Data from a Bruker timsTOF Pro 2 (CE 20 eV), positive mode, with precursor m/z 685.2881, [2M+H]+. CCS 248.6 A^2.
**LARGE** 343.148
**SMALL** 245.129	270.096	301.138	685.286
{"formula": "C19H22N2O2S", "smiles": "CC(=O)N(C)Cc1cccc(NC(=O)C2CC2c2ccc(C)s2)c1"}
